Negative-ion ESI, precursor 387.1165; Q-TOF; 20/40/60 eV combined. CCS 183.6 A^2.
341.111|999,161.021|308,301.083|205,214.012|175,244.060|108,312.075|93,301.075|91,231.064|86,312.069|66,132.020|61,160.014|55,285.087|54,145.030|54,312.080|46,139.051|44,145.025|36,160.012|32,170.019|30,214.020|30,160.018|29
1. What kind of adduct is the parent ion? [M+HCOO]-
2. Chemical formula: C16H17F3N2O3
3. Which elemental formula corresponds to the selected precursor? C17H18F3N2O5-
4. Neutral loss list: CH2O2 (formic acid from the adduct) to 341.111
5. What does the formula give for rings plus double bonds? 8
6. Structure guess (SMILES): C=CCOc1ccc(C(F)(F)F)cc1C(=O)NC1CCC(=O)NC1
